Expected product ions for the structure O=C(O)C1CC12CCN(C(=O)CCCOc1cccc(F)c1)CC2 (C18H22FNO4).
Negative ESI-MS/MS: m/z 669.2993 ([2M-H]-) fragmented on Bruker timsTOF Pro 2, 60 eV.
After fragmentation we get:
mz,relative abundance,Ion
111.025,92,C6H4FO-
154.087,100,C8H12NO2-
222.113,42,C12H16NO3-
334.146,77,C18H21FNO4-
